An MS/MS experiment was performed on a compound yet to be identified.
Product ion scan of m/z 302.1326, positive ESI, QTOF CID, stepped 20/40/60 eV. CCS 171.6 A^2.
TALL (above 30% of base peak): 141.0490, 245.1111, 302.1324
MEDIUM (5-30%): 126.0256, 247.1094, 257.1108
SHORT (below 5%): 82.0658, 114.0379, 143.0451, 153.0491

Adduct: [M+H]+
Neutral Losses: CH3NO (formamide (or NH3 + CO)) to 257.1108
Formula: C16H19N3OS
Smiles: CN(C(=O)CN)c1nc2c(s1)CC(c1ccccc1)CC2
